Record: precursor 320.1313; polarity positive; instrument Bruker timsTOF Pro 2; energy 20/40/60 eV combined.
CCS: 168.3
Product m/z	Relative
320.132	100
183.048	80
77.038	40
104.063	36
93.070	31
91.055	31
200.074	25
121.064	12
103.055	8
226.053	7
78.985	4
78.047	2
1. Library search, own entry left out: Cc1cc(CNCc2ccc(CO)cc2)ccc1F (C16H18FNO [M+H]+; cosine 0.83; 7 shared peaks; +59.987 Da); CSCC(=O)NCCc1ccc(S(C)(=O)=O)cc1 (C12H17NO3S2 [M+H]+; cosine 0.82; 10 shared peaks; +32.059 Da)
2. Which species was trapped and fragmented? [M+H-NH3]+
3. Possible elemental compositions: C17H24N2O3S (-0.6 ppm), C12H24F4N2O2S (+3.3 ppm), C14H26Cl2N4O (+6.6 ppm), C13H20N8OS (+7.4 ppm); 51 CHNOPSFCl formulas within 10 ppm
4. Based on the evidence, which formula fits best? C17H24N2O3S
5. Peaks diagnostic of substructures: 91.055 = benzyl/tropylium; 77.038 = phenyl
6. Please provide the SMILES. C12CC(C(=O)NCCc3ccccc3S(C)(=O)=O)CC1C(N)C2
7. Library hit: rac-(1R,5R,6S)-6-amino-N-[2-(2-methanesulfonylphenyl)ethyl]bicyclo[3.2.0]heptane-3-carboxamide
